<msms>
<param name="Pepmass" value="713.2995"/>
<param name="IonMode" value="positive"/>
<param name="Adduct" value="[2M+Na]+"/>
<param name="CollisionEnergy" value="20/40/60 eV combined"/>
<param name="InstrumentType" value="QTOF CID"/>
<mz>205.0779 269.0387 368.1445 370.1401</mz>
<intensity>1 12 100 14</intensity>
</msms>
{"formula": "C15H27N3O2S2", "rdbe": "4", "smiles": "CC1CCCN(S(=O)(=O)NCCc2nc(C(C)(C)C)cs2)C1", "name": "N-[2-(4-tert-butyl-1,3-thiazol-2-yl)ethyl]-3-methylpiperidine-1-sulfonamide"}
